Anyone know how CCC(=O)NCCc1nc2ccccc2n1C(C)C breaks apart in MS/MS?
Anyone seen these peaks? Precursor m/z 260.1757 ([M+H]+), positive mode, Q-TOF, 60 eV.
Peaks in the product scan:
145.077 (100, C9H9N2+), 92.051 (59), 133.077 (24, C8H9N2+), 119.061 (10, C7H7N2+), 132.069 (4, C8H8N2+), 131.061 (4, C8H7N2+)
